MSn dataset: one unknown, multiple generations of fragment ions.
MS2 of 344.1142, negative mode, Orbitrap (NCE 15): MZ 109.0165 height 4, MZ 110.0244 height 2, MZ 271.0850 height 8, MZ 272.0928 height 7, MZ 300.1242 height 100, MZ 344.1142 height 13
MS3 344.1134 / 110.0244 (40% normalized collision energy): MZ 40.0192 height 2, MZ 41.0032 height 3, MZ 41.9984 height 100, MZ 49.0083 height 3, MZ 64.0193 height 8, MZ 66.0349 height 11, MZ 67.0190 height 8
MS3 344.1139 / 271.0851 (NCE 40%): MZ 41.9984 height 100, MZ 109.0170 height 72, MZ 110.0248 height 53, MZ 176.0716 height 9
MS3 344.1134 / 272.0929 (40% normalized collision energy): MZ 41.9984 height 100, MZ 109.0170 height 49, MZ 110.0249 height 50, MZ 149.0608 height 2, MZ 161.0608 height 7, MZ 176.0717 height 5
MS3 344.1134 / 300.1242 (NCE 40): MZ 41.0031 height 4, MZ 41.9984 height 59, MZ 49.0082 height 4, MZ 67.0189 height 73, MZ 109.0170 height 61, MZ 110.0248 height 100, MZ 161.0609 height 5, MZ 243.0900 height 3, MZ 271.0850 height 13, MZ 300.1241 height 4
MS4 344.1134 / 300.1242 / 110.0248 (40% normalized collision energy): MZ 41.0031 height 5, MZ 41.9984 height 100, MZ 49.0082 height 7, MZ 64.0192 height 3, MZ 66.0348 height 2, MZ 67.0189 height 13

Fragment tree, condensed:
C18H18NO6-, minus C13H14O4 gives C5H4NO2-
C18H18NO6-, minus C3H5O2 gives C15H13NO4-
C18H18NO6-, minus C3H4O2 gives C15H14NO4-
C18H18NO6-, minus CO2 gives C17H18NO4-, minus C12H14O2 gives C5H4NO2-
{"adduct": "[M-H]-", "formula": "C18H19NO6", "smiles": "c12cc(CNC(=O)c3ccc(C(=O)O)o3)c(OCC)cc1CC(C)O2"}
